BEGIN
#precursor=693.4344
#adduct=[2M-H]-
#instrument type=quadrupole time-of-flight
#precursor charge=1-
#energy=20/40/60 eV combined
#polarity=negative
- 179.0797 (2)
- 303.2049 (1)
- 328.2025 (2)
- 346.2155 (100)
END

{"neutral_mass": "347.2209", "formula": "C19H29N3O3", "precursor_ion": "C38H57N6O6-", "smiles": "CC(C)c1cc(C(=O)N2CCCC(CC(C)(C)C(N)=O)C2)cc(O)n1", "name": "3-{1-[2-hydroxy-6-(propan-2-yl)pyridine-4-carbonyl]piperidin-3-yl}-2,2-dimethylpropanamide"}
